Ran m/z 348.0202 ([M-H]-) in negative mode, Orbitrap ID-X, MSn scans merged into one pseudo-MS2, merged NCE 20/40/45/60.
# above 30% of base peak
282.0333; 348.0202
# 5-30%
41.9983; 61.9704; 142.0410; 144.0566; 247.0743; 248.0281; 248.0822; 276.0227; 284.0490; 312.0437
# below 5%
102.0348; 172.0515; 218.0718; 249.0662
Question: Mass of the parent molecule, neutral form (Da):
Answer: 349.0288
Question: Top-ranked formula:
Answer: C15H12ClN3O3S
Question: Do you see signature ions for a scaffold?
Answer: 41.9983 = cyanate
Question: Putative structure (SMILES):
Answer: O=C(CCl)Nc1cccc(NC2=NS(=O)(=O)c3ccccc32)c1
